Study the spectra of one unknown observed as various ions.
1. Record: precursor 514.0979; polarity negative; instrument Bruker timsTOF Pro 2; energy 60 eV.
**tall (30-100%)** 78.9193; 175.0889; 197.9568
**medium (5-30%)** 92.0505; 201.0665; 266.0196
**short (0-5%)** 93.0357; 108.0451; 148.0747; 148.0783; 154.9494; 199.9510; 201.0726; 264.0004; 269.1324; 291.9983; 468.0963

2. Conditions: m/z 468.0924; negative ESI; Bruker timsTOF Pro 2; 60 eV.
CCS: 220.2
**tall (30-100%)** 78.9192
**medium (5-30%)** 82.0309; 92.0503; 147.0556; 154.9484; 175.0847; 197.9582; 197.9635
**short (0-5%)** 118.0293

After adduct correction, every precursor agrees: 469.0997 from 514.0979 as [M+HCOO]-, 469.0997 from 468.0924 as [M-H]-.
{"formula": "C23H24BrN3O3", "fragments": "from the [M+HCOO]- precursor, 201.0665 C11H9N2O2-; 197.9568 C7H5BrNO-; 175.0889 C10H11N2O-; 92.0505 C6H6N-; 78.9193 Br-", "smiles": "O=C(NC1CC1)c1cccc(NC(=O)C2CCN(C(=O)c3ccc(Br)cc3)CC2)c1", "name": "1-(4-bromobenzoyl)-N-[3-(cyclopropylcarbamoyl)phenyl]piperidine-4-carboxamide"}
